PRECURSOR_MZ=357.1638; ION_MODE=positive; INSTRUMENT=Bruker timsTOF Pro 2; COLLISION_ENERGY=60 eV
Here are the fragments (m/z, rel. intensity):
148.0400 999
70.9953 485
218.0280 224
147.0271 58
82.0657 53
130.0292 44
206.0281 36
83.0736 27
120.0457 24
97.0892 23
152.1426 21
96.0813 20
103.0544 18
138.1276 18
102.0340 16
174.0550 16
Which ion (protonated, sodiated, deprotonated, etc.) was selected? [M+H]+. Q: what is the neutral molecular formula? C20H24N2O2S. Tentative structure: CC=CCC1CCCN(Cc2csc(-c3ccc(C(=O)O)cc3)n2)C1.
